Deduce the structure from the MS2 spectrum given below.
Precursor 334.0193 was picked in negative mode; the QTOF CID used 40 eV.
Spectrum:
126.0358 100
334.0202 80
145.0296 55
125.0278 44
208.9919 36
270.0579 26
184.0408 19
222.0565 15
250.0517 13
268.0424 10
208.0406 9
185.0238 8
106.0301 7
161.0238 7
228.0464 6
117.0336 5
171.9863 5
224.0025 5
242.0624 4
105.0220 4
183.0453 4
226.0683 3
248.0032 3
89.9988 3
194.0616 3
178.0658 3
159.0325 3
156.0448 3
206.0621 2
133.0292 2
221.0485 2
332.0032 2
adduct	[M-H]-
neutral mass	335.0264
precursor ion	C15H9FNO5S-
formula	C15H10FNO5S
rdbe	11
smiles	O=c1ccc2cc(S(=O)(=O)Nc3cc(O)cc(F)c3)ccc2o1
name	N-(3-fluoro-5-hydroxyphenyl)-2-oxo-2H-chromene-6-sulfonamide
